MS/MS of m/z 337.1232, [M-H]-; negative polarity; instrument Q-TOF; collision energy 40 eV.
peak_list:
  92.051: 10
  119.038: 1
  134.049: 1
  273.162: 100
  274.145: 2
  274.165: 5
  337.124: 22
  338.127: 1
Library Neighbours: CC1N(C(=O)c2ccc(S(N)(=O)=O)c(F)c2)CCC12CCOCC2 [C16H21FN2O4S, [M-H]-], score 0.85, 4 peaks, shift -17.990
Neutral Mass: 338.1300
Candidate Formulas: C16H22N2O4S (+1.3 ppm), C17H23FN2S2 (+5.3 ppm), C12H24ClN4O3P (+8.9 ppm); 65 CHNOPSFCl formulas within 10 ppm
Formula: C16H22N2O4S
Precursor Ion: C16H21N2O4S-
Fragments: 92.051 C6H6N-
Smiles: CC1N(C(=O)c2ccc(S(N)(=O)=O)cc2)CCC12CCOCC2
